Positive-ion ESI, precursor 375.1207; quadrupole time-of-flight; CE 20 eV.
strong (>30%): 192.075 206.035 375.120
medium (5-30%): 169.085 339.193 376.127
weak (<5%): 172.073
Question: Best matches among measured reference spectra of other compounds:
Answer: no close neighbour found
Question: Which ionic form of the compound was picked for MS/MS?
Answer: [M+Na]+
Question: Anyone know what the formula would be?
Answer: C14H20N6O3S
Question: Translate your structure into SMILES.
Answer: Cc1noc(C2CC(O)CN2C(=O)Nc2nnc(CC(C)C)s2)n1
